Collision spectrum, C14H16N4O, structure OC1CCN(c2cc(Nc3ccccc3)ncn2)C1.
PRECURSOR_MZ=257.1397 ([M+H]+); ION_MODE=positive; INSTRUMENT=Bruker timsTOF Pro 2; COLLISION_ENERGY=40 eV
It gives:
peak_list = {70.065: (9, "C4H8N+"), 92.050: (5, "C6H6N+"), 118.066: 5, 119.061: (5, "C7H7N2+"), 130.066: 5, 143.061: 45, 145.077: 20, 146.075: 5, 157.077: 21, 171.080: 6, 185.073: 16, 195.092: 13, 199.098: (11, "C11H11N4+"), 229.109: (8, "C12H13N4O+"), 239.129: (40, "C14H15N4+"), 257.140: (100, "C14H17N4O+")}
Ion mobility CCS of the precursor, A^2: 161.5
